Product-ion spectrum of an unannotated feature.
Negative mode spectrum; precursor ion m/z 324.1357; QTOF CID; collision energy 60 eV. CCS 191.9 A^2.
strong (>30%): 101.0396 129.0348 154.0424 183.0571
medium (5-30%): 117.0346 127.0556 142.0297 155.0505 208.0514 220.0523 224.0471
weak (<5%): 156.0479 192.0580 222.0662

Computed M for [M-H]-: 324.1357 + 1.0073 = 325.1430
Formula: C18H19N3O3, +1.0 ppm, RDBE 11 (one of 39 candidates at 10 ppm).
Assign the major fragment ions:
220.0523 C13H6N3O-, loss of C5H12O2
208.0514 C12H6N3O-, loss of C6H12O2
183.0571 C11H7N2O-, loss of C7H11NO2
117.0346 C8H5O-, loss of C10H13N3O2
101.0396 C8H5-, loss of C10H13N3O3
The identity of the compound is O=C(NCC1(CCO)CC1)c1c[nH]nc1-c1cc2ccccc2o1, formula C18H19N3O3.
